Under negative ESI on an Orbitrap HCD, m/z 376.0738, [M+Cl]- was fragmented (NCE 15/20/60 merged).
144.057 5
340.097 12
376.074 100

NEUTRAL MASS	341.1043
FORMULA	C17H16ClN5O
PRECURSOR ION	C17H16Cl2N5O-
SMILES	O=C(NCc1cccc(Cl)c1)NCc1ccnc(-n2ccnc2)c1
